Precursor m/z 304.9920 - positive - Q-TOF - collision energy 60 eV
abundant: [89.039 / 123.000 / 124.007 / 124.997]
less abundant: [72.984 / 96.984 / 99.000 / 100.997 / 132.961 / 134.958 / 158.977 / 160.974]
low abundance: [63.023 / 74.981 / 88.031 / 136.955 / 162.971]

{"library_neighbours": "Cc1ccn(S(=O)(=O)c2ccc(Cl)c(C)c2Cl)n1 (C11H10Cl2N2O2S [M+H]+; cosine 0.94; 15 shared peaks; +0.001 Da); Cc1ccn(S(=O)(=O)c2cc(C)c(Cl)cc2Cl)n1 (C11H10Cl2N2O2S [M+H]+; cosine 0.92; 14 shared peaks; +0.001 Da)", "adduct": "[M+H]+", "candidate_formulas": "C11H10Cl2N2O2S (+2.4 ppm), C10H4N6O2S2 (+3.3 ppm), C11H9FO5S2 (-9.3 ppm), C7H10FO8PS (+9.6 ppm); 68 CHNOPSFCl formulas within 10 ppm", "formula": "C11H10Cl2N2O2S", "fragments": "124.007 C7H5Cl+, 123.000 C7H4Cl+, 89.039 C7H5+", "smiles": "Cc1ccn(S(=O)(=O)c2cc(Cl)c(Cl)cc2C)n1"}
